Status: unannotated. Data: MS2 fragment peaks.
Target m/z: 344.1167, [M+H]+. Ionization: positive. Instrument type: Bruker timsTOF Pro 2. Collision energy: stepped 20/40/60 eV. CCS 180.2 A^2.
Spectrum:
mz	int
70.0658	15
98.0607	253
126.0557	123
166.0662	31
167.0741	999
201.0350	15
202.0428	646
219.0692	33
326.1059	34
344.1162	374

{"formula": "C18H18ClN3O2", "rdbe": "11", "name": "N-[(3-chlorophenyl)(pyridin-2-yl)methyl]-2-(2-oxopyrrolidin-1-yl)acetamide", "smiles": "O=C(CN1CCCC1=O)NC(c1cccc(Cl)c1)c1ccccn1"}
